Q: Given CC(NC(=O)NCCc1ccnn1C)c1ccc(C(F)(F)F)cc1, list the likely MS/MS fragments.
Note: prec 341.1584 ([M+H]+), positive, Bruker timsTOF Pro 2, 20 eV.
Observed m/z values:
mz_values = [97.0767, 109.0766, 126.1031, 152.0824, 169.1089, 170.0779, 173.0578, 321.1528, 341.1591]
intensity_values = [3, 72, 86, 25, 45, 9, 13, 10, 100]
assignment = ["C5H9N2+", "C6H9N2+", "C6H12N3+", "C7H10N3O+", "C7H13N4O+", "C9H10F2N+", "C9H8F3+", "C16H19F2N4O+", "C16H20F3N4O+"]
CCS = 168.3
